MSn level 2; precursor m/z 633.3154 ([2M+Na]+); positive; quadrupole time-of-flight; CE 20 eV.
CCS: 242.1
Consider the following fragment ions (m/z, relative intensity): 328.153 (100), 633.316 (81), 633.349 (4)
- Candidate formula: C17H23NO4
- Determine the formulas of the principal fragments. 328.153 C17H23NNaO4+
